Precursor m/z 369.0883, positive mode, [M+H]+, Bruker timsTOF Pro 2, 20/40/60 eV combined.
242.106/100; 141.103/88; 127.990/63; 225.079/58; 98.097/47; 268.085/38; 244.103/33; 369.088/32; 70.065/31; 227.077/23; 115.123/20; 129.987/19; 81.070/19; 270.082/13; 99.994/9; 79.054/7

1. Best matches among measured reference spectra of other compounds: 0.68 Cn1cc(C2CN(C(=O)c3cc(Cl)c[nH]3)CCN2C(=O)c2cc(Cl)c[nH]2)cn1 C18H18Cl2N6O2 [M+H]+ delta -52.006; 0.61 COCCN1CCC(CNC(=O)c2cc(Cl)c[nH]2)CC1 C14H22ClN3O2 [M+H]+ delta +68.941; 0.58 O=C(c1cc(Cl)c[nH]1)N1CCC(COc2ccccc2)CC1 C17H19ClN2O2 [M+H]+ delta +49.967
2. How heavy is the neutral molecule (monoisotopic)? 368.0807
3. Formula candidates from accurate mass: C16H18Cl2N4O2 (+0.9 ppm), C13H18ClF5O4 (-1.0 ppm), C14H14ClF5N4 (-4.6 ppm); 157 CHNOPSFCl formulas within 10 ppm
4. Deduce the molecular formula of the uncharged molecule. C16H18Cl2N4O2
5. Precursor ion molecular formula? C16H19Cl2N4O2+
6. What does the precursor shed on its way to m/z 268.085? C4H4ClN
7. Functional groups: amide; pyrrolidine; aryl chloride
8. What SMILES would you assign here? c1(Cl)c[nH]c(C(=O)N2CCCC2CCNC(=O)c2cc(Cl)c[nH]2)c1
9. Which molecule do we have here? 4-chloro-N-{2-[1-(4-chloro-1H-pyrrole-2-carbonyl)pyrrolidin-2-yl]ethyl}-1H-pyrrole-2-carboxamide
